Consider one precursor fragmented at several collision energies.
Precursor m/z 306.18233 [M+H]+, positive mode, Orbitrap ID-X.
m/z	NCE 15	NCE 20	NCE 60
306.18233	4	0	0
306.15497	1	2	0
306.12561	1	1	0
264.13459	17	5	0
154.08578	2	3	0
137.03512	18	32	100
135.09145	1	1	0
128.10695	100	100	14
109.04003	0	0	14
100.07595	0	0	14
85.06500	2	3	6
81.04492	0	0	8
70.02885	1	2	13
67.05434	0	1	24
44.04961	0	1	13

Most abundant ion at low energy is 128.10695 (C7H14NO+); at high energy it is 137.03512 (C6H5N2O2+).
Question: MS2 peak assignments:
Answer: 264.13459 C13H18N3O3+; 137.03512 C6H5N2O2+; 128.10695 C7H14NO+; 109.04003 C5H5N2O+; 100.07595 C5H10NO+; 70.02885 C3H4NO+; 67.05434 C5H7+; 44.04961 C2H6N+
Question: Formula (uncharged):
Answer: C16H23N3O3
Question: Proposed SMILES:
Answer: CC(C)Oc1ncccc1NC(=O)N1CCOCC2(CC2)C1
